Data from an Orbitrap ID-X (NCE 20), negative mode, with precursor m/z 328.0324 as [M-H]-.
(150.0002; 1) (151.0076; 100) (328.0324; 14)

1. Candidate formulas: C14H11N5OS2 (-2.5 ppm), C21H9ClFN (-3.3 ppm), C8H7F4N5O5 (+4.1 ppm), C8H16ClF4N3S2 (-4.1 ppm), C12H11NO10 (+4.2 ppm); 46 CHNOPSFCl formulas within 5 ppm
2. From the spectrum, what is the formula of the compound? C14H11N5OS2
3. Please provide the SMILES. c1(C)oc(-c2cccs2)nc1CSc1ncnc2nc[nH]c12
